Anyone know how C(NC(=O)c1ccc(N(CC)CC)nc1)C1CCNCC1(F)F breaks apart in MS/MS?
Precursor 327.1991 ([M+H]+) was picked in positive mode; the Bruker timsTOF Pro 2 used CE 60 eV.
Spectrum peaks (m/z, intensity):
strong (>30%): 149.072 177.103
medium (5-30%): 93.045 94.065 121.040 121.076 122.082 134.083 138.067 150.070 150.115 178.101
